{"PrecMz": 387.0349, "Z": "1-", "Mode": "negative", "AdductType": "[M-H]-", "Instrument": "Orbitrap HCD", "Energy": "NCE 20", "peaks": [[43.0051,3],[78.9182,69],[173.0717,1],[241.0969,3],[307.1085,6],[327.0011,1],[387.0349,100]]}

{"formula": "C18H17BrN2O3", "fragments": "307.1085 C18H15N2O3-; 241.0969 C14H13N2O2-; 78.9182 Br-", "diagnostic_ions": "78.9182 = bromide", "smiles": "O=C(Nc1ccc2c(c1)N(C(=O)C1CC1)CCC2)c1ccc(Br)o1"}
